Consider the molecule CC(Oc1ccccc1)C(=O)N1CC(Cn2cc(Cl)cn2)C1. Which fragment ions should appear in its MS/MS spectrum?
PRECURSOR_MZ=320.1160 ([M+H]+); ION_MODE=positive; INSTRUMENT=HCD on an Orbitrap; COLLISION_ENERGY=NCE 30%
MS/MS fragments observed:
56.0494 (5)
69.0572 (2)
70.0650 (3)
112.0756 (5)
121.0648 (17)
125.0834 (7)
141.0213 (100)
154.0291 (4)
155.0370 (4)
170.0479 (5)
172.0638 (4)
173.0478 (8)
198.0792 (5)
218.1177 (7)
226.0741 (3)
227.0822 (16)
320.1161 (38)
